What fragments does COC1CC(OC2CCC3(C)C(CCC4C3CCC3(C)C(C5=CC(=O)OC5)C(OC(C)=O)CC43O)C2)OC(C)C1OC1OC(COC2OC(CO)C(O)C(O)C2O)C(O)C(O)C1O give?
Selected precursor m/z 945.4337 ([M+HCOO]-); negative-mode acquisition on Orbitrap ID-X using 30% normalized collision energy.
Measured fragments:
strong (>30%): 59.0135 71.0135 89.0241 101.0240 113.0242 161.0451
medium (5-30%): 73.0292 119.0346 125.0241 143.0345 179.0556 221.0657
